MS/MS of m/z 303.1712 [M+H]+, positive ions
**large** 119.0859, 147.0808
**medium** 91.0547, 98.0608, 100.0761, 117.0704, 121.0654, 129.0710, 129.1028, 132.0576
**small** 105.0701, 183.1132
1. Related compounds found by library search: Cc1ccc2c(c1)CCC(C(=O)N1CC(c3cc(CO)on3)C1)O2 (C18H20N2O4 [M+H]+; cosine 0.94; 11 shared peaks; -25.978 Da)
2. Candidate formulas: C17H22N2O3 (+2.9 ppm), C15H24F2N2S (+3.6 ppm), C11H24F2N2O5 (-4.6 ppm); 22 CHNOPSFCl formulas within 10 ppm
3. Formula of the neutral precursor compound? C17H22N2O3
4. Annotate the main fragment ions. 147.0808 C10H11O+; 129.1028 C6H13N2O+; 119.0859 C9H11+; 98.0608 C5H8NO+; 91.0547 C7H7+
5. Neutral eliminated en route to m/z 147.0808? C7H12N2O2
6. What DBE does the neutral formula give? 8
7. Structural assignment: CNC(=O)C1CCN(C(=O)C2CCc3cc(C)ccc3O2)C1
8. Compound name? N-methyl-1-(6-methyl-3,4-dihydro-2H-1-benzopyran-2-carbonyl)pyrrolidine-3-carboxamide
9. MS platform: Bruker timsTOF Pro 2
10. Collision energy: 40 eV
11. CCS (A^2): 172.8
